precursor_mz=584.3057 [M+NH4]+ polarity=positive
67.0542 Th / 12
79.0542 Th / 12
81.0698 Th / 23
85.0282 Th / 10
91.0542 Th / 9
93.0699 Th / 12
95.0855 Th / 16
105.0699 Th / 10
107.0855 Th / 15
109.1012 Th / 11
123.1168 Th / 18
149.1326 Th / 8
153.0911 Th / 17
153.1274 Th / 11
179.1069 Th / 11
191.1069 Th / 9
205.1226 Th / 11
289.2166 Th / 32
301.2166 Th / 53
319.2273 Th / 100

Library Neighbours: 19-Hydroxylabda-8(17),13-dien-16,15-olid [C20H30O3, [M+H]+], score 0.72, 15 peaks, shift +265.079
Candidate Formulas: C21H37F3N10O3S (-0.7 ppm), C29H42O11 (-1.5 ppm), C20H44F2N6O6S2 (-2.3 ppm), C31H36F2N4O4 (+2.5 ppm); 196 CHNOPSFCl formulas within 5 ppm
Formula: C29H42O11
Precursor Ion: C29H46NO11+
Fragments: 319.2273 C20H31O3+, 301.2166 C20H29O2+, 289.2166 C19H29O2+
Groups: carboxylic acid, ester, lactone, alcohol, glycoside
Smiles: C1CCC2(C)C(CCC3=CCOC3=O)C(=C)CCC2C1(C)COC1OC(COC(=O)CC(=O)O)C(O)C(O)C1O
Instrument: Orbitrap ID-X, MSn scans merged into one pseudo-MS2
Collision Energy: NCE 15/20/40/60 merged
